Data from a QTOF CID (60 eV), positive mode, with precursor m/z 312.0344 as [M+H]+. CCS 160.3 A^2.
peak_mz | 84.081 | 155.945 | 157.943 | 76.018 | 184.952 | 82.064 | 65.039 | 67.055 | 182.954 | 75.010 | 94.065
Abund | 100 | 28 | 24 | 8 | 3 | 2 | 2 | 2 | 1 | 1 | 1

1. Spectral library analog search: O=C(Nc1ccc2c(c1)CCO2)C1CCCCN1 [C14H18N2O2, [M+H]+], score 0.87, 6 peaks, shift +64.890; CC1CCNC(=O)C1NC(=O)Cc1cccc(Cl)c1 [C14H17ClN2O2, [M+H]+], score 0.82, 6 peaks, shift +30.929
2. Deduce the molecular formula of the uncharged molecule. C12H14BrN3O2
3. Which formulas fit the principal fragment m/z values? 155.945 C5H3BrN+; 84.081 C5H10N+; 76.018 C5H2N+
4. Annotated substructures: amide; lactam; pyridine; aryl bromide
5. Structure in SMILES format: O=C(NC1CCCCNC1=O)c1ccc(Br)cn1
6. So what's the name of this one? 5-bromo-N-(2-oxoazepan-3-yl)pyridine-2-carboxamide
